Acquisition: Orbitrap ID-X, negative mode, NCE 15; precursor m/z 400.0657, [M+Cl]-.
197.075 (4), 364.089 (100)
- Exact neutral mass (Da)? 365.0965
- Formulas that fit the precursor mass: C17H20ClN3O2S (-0.5 ppm), C10H19F4N5OS2 (-1.1 ppm), C12H20ClF4N3OS (+3.1 ppm), C13H21FN3O4PS (-3.1 ppm); 58 CHNOPSFCl formulas within 5 ppm
- So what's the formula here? C17H20ClN3O2S
- Structure, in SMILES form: Cc1ccc(NC(=O)Cc2csc(NC(=O)C(C)(C)C)n2)cc1Cl
- Which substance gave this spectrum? N-(4-{[(3-chloro-4-methylphenyl)carbamoyl]methyl}-1,3-thiazol-2-yl)-2,2-dimethylpropanamide
